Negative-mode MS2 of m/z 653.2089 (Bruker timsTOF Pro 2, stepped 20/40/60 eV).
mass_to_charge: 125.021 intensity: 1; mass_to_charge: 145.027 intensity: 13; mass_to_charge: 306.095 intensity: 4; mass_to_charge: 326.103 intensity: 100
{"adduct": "[2M-H]-", "formula": "C16H16F3NO3", "fragments": "306.095 C16H14F2NO3-, 145.027 C7H4F3-", "groups": "carboxylic acid, amide, benzene ring, piperidine, aryl fluoride", "smiles": "C(=O)(O)C1CC2CCC1N(C(=O)c1ccc(C(F)F)cc1F)C2"}
